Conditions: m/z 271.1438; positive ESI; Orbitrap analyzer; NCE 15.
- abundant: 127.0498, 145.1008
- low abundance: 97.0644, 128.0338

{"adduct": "[M+H]+", "neutral_mass": "270.1368", "candidate_formulas": "C16H18N2O2 (-1.1 ppm), C13H22ClF3 (+1.1 ppm), C8H22N4O4S (+1.3 ppm), C11H19ClN6 (+2.0 ppm), C9H15FN8O (+4.6 ppm); 11 CHNOPSFCl formulas within 5 ppm", "formula": "C16H18N2O2", "fragments": "145.1008 C11H13+; 127.0498 C5H7N2O2+", "smiles": "Cc1cc(C(=O)NC2(C)CCCc3ccccc32)no1"}
